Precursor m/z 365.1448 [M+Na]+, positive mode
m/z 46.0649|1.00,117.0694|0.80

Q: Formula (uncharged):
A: C17H21F3N2O2
Q: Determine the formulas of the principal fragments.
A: 46.0649 C2H8N+
Q: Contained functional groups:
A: lactam, alcohol, tertiary amine, benzene ring, piperidine, trifluoromethyl
Q: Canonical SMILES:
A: CC1(O)CCCN(C2CCN(c3ccccc3C(F)(F)F)C2=O)C1
Q: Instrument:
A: Orbitrap ID-X
Q: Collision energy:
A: NCE 60%
